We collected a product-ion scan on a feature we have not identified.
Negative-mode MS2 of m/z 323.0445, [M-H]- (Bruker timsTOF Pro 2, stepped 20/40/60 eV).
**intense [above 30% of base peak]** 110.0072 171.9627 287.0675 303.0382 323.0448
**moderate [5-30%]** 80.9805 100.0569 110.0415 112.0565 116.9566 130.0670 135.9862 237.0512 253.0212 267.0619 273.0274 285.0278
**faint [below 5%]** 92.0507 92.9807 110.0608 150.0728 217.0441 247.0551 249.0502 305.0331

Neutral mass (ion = [M-H]-): 323.0445 + 1.0073 = 324.0518 Da.
Of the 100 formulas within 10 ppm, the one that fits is C12H15ClF2N2O2S (+2.1 ppm, RDBE 5).
Observed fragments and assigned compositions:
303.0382 C12H13ClFN2O2S-, loss of hydrogen fluoride (FH)
287.0675 C12H13F2N2O2S-, loss of hydrogen chloride (ClH)
273.0274 C11H11ClFN2OS-, loss of CH3FO
267.0619 C12H12FN2O2S-, loss of ClFH2
171.9627 C6H3ClNOS-, loss of C6H11F2NO
135.9862 C6H2NOS-, loss of C6H12ClF2NO
110.0072 C5H4NS-, loss of C7H10ClF2NO2
The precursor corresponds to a C12H15ClF2N2O2S species with structure O=C(NCc1ccc(Cl)s1)N1CCC(F)(F)C(CO)C1.
